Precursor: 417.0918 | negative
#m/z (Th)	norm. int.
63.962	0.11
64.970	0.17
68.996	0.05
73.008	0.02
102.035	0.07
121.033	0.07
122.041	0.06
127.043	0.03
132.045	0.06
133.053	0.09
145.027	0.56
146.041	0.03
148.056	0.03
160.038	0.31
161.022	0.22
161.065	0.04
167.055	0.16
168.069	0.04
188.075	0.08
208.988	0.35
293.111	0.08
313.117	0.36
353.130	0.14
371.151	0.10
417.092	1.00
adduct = [M-H]-
formula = C18H21F3N2O2S2
fragments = 145.027 C7H4F3-, 68.996 CF3-, 64.970 HO2S-, 63.962 O2S-
smiles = S(=O)(=O)(NCCN1CCC(c2cccs2)CC1)c1ccc(C(F)(F)F)cc1
instrument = Orbitrap ID-X, MSn scans merged into one pseudo-MS2
collision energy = stepped or merged NCE 20/40/45/60
